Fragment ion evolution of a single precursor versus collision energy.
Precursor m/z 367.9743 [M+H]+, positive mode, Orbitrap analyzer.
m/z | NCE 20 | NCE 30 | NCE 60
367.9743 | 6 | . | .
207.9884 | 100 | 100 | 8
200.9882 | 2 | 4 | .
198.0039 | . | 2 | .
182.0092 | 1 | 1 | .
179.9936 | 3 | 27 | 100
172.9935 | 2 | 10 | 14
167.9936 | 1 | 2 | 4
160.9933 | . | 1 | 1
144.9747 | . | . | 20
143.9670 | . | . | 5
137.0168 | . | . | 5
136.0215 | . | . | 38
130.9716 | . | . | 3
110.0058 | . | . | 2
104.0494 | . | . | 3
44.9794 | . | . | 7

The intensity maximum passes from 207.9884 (C9H6NOS2+) at low energy to 179.9936 (C8H6NS2+) at high energy.
- Predicted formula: C14H10ClN3OS3
- SMILES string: O=C(CSc1nc2ccccc2s1)NN=Cc1ccc(Cl)s1
